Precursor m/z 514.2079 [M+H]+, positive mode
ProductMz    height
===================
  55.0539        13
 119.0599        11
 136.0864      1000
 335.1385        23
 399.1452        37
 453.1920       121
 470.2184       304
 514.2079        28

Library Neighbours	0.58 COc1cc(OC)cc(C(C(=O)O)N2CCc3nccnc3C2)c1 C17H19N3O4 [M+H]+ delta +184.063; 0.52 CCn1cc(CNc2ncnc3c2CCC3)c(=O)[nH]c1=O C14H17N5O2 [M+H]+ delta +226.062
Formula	C28H27N5O5
Neutral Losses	CO2 (carbon dioxide) to 470.2184
Smiles	C=Cc1cc(C(=O)Nc2ccc(C(=N)N)cc2)c(-c2ccc(C(=O)NCC3CC3)nc2C(=O)O)cc1OC
Name	Avoralstat
Instrument	Orbitrap ID-X
Collision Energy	20% (normalized)
